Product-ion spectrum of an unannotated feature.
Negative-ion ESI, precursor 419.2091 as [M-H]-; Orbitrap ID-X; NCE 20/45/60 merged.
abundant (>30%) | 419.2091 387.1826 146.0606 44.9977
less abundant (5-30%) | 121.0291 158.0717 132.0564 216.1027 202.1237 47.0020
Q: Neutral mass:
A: 420.2161
Q: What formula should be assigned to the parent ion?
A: C24H27N4O3-
Q: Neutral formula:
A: C24H28N4O3
Q: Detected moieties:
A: amide; methoxy; benzene ring; piperidine; imidazole
Q: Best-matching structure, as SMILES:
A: COCCn1c(NC(=O)C2(C)CCCN(C(=O)c3ccccc3)C2)nc2ccccc21
